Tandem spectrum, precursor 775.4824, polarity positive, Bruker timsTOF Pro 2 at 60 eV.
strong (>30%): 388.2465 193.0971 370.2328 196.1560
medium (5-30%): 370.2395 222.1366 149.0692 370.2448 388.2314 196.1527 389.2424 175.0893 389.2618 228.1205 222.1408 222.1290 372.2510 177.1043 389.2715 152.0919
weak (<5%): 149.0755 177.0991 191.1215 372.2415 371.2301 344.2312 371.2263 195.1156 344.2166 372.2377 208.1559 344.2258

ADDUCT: [2M+H]+
FORMULA: C19H29N7O2
GROUPS: amide, piperidine, pyrazole
SMILES: CC1Cc2c(nn(C)c2C(=O)N2CCC(c3nc(N(C)C)n[nH]3)CC2)C(C)O1
